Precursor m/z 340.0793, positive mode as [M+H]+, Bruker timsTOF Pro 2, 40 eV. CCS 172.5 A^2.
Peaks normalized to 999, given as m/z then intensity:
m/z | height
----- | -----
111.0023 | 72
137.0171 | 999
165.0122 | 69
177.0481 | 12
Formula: C14H17N3O3S2
Rdbe: 8
Groups: amide, sulfone, imidazole, thiazole
Smiles: c1cn2cc(CC(=O)N(CC=C)C3CCS(=O)(=O)C3)nc2s1
